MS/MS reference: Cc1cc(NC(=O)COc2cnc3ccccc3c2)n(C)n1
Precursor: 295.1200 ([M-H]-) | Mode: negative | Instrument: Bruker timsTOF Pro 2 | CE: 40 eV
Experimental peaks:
strong (>30%): 144.0454 [C9H6NO-]
medium (5-30%): 116.0501 [C8H6N-] 221.0827 [C13H9N4-] 237.1146 [C14H13N4-]
